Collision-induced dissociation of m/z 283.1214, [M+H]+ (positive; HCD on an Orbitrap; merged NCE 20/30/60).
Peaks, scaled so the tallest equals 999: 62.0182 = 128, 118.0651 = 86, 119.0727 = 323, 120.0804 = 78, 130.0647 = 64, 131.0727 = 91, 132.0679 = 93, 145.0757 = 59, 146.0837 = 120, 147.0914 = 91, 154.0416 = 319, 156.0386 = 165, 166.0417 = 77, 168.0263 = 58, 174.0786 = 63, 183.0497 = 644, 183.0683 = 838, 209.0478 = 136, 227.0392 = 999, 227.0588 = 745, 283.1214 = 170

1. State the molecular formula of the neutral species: C14H19ClN2O2
2. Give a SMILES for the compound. CC(C)(C)OC(=O)N1CCc2cc(N)c(Cl)cc2C1
